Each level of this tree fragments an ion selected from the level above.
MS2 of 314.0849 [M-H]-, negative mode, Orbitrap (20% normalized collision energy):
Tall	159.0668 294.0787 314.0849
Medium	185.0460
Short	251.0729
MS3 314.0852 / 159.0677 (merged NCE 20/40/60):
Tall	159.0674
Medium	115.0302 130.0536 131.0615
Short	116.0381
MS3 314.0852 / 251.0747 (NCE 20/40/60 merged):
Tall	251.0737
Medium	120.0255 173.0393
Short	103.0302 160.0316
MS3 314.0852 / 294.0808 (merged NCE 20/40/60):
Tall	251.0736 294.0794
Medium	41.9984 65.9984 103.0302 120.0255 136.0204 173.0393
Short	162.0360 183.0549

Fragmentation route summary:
C15H10F2N5O-, minus C7H3F2NO gives C8H7N4-
C15H10F2N5O-, minus FH gives C15H9FN5O-
1. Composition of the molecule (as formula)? C15H11F2N5O
2. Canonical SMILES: O=C(Cc1nc(-c2ccccn2)n[nH]1)Nc1cc(F)ccc1F
3. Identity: N-(2,5-DIFLUOROPHENYL)-2-[3-(PYRIDIN-2-YL)-1H-1,2,4-TRIAZOL-5-YL]ACETAMIDE
